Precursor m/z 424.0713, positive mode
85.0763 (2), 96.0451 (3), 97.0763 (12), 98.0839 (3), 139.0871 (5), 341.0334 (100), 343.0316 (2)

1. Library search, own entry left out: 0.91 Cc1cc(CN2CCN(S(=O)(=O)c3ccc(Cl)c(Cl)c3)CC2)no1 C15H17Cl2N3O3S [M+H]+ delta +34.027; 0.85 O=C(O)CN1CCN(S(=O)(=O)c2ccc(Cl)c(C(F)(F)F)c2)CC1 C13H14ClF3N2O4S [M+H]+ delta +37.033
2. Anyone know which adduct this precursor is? [M+H]+
3. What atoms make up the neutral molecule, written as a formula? C16H17ClF3N3O3S
4. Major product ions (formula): 341.0334 C12H13ClF3N2O2S+, 139.0871 C7H11N2O+, 98.0839 C5H10N2+, 97.0763 C5H9N2+
5. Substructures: tertiary amine, sulfonamide, benzene ring, piperazine, trifluoromethyl, aryl chloride
6. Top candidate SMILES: Cc1cc(CN2CCN(S(=O)(=O)c3ccc(Cl)c(C(F)(F)F)c3)CC2)on1
7. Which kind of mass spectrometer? Bruker timsTOF Pro 2
8. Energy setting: 40 eV
9. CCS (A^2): 196.1
